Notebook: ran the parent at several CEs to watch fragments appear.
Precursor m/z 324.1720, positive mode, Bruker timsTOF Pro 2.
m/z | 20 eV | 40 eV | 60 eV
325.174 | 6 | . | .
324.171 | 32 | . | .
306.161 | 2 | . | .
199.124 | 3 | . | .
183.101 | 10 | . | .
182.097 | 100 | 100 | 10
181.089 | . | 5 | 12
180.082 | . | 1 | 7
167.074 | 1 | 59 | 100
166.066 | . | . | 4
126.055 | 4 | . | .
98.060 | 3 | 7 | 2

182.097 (C13H12N+) is most intense at low collision energy but is overtaken by 167.074 (C12H9N+) at high collision energy.
Q: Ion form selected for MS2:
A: [M+H]+
Q: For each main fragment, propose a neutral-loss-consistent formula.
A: 182.097 C13H12N+, 181.089 C13H11N+, 167.074 C12H9N+
Q: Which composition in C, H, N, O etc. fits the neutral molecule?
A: C19H21N3O2
Q: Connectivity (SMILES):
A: N(C(=O)CN1CCCC1=O)C(c1cccc(C)c1)c1ccccn1
